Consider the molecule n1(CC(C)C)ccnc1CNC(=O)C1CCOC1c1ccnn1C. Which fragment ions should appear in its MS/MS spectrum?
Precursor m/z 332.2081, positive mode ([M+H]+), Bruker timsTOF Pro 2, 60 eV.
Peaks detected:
+++, >30%: 81.045
++, 5-30%: 137.108 / 95.061 / 83.061 / 124.051 / 96.081 / 122.084
+, <5%: 121.077
Collision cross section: 176.2
